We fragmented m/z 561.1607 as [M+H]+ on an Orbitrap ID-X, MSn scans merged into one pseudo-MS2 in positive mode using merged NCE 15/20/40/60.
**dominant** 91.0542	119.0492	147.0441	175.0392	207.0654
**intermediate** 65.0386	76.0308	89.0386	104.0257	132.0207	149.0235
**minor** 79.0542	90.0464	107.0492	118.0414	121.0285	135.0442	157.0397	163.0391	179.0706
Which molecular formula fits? C27H28O13. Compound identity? 5-O-caffeoyl-4-O-sinapoylquinic acid. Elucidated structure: COc1cc(C=CC(=O)OC2C(O)CC(O)(C(=O)O)CC2OC(=O)C=Cc2ccc(O)c(O)c2)cc(OC)c1O. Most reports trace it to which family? Rubiaceae.
